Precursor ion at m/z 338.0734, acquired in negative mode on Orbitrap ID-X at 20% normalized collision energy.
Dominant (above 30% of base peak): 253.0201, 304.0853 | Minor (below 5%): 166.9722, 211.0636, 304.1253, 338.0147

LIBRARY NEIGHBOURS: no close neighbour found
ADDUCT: [M-H]-
NEUTRAL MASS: 339.0808
FORMULA: C15H18ClN3O2S
SMILES: CCCC(=O)Nc1ccc(Cl)c(NC(=S)NC(=O)C2CC2)c1
NAME: N-{[5-(butanoylamino)-2-chlorophenyl]carbamothioyl}cyclopropanecarboxamide
